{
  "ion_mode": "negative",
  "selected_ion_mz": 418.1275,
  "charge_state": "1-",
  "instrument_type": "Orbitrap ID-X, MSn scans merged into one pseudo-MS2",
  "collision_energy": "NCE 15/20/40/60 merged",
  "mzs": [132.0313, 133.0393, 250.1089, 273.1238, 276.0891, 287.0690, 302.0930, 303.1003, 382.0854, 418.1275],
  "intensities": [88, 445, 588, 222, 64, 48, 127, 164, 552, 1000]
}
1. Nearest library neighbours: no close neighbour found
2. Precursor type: [M+Cl]-
3. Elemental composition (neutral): C19H21N5O4
4. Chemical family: Purine nucleosides
5. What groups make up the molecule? alcohol, benzene ring, imidazole, pyrimidine
6. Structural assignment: c12ncn(C3OC(CO)C(O)C3O)c1ncnc2NC1CCc2ccccc21
